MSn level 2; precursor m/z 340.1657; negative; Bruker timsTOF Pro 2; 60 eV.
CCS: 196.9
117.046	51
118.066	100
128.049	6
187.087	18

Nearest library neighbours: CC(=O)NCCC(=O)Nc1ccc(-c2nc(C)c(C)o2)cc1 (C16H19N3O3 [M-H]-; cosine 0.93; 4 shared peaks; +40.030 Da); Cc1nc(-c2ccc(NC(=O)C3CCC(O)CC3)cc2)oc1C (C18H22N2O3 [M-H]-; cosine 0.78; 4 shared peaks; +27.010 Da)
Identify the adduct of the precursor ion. [M-H]-
Formulas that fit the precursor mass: C17H25F2N3S (-2.2 ppm), C19H23N3O3 (-2.8 ppm), C15H27N5S2 (+6.4 ppm); 41 CHNOPSFCl formulas within 10 ppm
Top-ranked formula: C19H23N3O3
Exercise: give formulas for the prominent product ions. 187.087 C11H11N2O-; 128.049 C9H6N-; 118.066 C8H8N-; 117.046 C7H5N2-
Please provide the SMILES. Cc1nc(-c2ccc(NC(=O)CN3CCCCCC3=O)cc2)oc1C
